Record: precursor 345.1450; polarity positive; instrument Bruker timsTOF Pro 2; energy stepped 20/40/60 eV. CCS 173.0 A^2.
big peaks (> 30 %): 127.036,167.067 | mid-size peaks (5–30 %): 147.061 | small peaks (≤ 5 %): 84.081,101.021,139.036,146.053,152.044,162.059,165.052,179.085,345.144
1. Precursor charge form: [M+H]+
2. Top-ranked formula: C16H22F2N2O2S
3. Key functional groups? secondary amine, sulfonamide, benzene ring, piperidine, aryl fluoride
4. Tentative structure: CS(=O)(=O)N1CCC(NC(c2cc(F)ccc2F)C2CC2)CC1
